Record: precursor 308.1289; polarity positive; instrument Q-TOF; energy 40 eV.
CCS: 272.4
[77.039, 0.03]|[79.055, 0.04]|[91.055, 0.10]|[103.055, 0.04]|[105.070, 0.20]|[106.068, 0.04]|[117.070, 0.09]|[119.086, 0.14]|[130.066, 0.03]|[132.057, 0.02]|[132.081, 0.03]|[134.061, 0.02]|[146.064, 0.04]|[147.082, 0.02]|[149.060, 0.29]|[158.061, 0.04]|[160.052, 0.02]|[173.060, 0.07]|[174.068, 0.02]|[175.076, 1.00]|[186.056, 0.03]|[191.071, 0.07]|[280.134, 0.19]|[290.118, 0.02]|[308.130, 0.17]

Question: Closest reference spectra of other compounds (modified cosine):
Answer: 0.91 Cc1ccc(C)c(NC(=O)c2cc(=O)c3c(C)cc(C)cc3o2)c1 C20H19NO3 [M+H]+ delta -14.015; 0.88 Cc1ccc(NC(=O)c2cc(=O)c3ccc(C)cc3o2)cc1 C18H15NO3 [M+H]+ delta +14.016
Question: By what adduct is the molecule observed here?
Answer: [M+H]+
Question: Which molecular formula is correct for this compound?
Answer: C19H17NO3
Question: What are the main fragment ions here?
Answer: 280.134 C18H18NO2+, 175.076 C11H11O2+, 91.055 C7H7+
Question: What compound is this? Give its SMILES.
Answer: c1(NC(=O)c2cc(=O)c3c(C)cc(C)cc3o2)cccc(C)c1
